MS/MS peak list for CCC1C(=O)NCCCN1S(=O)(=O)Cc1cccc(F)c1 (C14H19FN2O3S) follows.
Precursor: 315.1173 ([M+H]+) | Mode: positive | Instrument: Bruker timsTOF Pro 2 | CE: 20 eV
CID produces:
109.045:59,
141.103:8,
152.088:12,
180.119:100,
223.161:44,
244.081:8,
251.156:12,
287.123:67
